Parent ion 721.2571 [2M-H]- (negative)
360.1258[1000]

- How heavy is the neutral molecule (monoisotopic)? 361.1326
- Best-fit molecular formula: C19H20FNO5
- Give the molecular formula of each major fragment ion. 360.1258 C19H19FNO5-
- MS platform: Bruker timsTOF Pro 2
- Which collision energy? 20 eV
- Collision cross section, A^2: 262.5
